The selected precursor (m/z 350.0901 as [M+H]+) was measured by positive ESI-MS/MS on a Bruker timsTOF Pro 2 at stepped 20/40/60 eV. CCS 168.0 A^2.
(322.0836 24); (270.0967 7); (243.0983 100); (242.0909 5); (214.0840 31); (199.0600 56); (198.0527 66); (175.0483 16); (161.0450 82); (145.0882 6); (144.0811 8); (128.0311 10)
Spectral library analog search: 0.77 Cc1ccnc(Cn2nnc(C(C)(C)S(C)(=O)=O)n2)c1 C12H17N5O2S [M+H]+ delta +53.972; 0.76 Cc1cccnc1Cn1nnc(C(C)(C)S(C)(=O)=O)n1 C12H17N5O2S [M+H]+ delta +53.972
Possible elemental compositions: C10H17F2NO10 (+2.2 ppm), C12H14F3N5O2S (+2.3 ppm), C10H17ClN7O3P (+2.6 ppm), C9H13ClFN9O3 (+4.1 ppm), C13H15F3N3O3P (+7.2 ppm); 102 CHNOPSFCl formulas within 10 ppm
Determine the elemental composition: C12H14F3N5O2S
Identify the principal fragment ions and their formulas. 270.0967 C11H11F3N5+, 128.0311 C6H4F2N+
The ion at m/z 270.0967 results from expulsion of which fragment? CH4O2S
Assigned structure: CC(C)(c1nnn(Cc2ncccc2C(F)(F)F)n1)S(C)(=O)=O
